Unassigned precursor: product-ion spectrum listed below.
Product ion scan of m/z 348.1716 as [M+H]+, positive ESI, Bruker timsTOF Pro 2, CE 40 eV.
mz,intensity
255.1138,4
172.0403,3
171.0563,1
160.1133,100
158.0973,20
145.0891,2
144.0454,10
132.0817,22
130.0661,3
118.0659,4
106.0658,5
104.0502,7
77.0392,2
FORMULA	C21H21N3O2
SMILES	O=C(NC1CCCN(c2ccccc2)C1)c1cc2ccccc2c(=O)[nH]1
